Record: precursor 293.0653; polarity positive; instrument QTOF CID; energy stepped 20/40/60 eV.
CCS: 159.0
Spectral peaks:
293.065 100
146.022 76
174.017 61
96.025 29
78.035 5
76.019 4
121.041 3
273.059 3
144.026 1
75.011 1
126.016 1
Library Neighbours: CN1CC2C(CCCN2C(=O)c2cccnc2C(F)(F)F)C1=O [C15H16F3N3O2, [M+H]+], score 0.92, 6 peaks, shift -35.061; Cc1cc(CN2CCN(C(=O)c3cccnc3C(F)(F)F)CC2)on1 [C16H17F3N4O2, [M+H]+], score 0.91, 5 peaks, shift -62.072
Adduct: [M+H]+
Formula: C13H7F3N4O
Fragments: 146.022 C6H3F3N+
Groups: pyridine; trifluoromethyl
Name: 3-[3-(pyridin-2-yl)-1,2,4-oxadiazol-5-yl]-2-(trifluoromethyl)pyridine
Smiles: FC(F)(F)c1ncccc1-c1nc(-c2ccccn2)no1
